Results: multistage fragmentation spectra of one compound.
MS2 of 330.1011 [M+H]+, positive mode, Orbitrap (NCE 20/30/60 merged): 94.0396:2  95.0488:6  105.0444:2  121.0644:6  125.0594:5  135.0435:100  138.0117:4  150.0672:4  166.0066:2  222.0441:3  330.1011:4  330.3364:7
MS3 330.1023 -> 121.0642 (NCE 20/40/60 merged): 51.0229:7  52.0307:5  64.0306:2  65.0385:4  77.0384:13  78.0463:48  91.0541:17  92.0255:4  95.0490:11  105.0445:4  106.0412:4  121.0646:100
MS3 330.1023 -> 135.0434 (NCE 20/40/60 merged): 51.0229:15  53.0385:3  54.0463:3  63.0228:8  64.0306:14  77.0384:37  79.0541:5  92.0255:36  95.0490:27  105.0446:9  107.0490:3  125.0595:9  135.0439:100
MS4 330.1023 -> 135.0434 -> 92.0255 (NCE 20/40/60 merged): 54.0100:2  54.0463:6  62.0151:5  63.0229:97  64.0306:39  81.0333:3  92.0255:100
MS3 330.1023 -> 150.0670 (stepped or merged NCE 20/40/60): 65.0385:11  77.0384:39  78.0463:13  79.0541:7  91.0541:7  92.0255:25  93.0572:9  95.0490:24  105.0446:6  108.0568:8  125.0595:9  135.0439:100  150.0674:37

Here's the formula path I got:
C15H16N5O2S+ -(C7H7N5OS)-> C8H9O+
C15H16N5O2S+ -(C7H9N5S)-> C8H7O2+ -(C2H3O)-> C6H4O+
Question: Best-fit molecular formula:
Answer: C15H15N5O2S
Question: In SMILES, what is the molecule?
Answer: CCn1nnc2c(SCC(=O)c3ccc(OC)cc3)ncnc21
